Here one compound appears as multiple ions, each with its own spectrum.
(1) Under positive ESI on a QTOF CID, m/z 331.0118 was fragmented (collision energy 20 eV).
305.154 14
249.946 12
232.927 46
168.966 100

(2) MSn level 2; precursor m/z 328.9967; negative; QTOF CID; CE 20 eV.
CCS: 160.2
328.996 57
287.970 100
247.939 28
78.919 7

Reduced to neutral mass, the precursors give 330.0045 from 331.0118 as [M+H]+; 330.0040 from 328.9967 as [M-H]-.
formula: C12H15BrN2O2S
fragments: from the [M+H]+ precursor, 232.927 C7H6BrO2S+; 168.966 C7H6Br+
smiles: O=S(=O)(NC(CC)CC#N)c1cccc(C)c1Br
